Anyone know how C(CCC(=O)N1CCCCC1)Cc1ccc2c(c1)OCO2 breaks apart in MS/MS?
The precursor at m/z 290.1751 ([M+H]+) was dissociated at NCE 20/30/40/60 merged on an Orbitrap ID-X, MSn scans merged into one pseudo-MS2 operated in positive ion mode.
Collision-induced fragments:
LARGE (over 30%): 69.0696; 86.0961; 290.1750 | MEDIUM (5 to 30%): 103.0541; 112.0754; 131.0489; 161.0595; 168.1382
